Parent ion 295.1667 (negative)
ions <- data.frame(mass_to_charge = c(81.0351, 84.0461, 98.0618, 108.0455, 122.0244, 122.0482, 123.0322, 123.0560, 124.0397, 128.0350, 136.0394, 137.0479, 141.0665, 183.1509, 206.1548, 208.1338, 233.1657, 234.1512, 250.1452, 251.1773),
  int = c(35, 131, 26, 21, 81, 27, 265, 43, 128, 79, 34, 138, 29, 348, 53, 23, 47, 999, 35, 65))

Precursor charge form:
[M-H]-
Anyone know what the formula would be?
C15H24N2O4
Assign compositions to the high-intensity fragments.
234.1512 C14H20NO2-; 183.1509 C10H19N2O-; 123.0322 C6H5NO2-
Functional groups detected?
carboxylic acid, amide
Give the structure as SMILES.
C(C(N)=O)N(CCC1CCCCC1)C(=O)C1CC1C(=O)O
MS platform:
Bruker timsTOF Pro 2
Collision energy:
40 eV
Collision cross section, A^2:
176.1
